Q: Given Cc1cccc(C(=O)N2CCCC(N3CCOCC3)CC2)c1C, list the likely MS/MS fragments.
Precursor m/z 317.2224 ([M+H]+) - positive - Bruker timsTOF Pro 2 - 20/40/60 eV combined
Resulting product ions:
abundant	105.0709, 133.0658, 317.2228
less abundant	77.0392, 79.0547, 103.0548, 230.1547
low abundance	150.1035
